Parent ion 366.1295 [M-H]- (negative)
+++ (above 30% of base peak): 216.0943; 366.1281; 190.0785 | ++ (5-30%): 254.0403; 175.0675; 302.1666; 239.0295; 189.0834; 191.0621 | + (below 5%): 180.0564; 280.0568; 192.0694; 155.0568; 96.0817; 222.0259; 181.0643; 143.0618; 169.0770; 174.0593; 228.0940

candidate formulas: C11H21F4N3O6 (+0.3 ppm), C17H22FN3O3S (+0.5 ppm), C10H22F4N5O3P (-7.8 ppm), C14H26FN3O3S2 (-8.7 ppm), C12H20F3N7OS (-9.4 ppm); 85 CHNOPSFCl formulas within 10 ppm
formula: C17H22FN3O3S
fragments: 280.0568 C12H11FN3O2S-, 254.0403 C10H9FN3O2S-, 239.0295 C10H8FN2O2S-, 192.0694 C7H14NO3S-, 175.0675 C10H8FN2-
smiles: Cc1cnn(-c2ccc(S(=O)(=O)NC3CCOC(C)(C)C3)cc2F)c1
instrument: Bruker timsTOF Pro 2
collision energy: 40 eV
ccs: 191.4
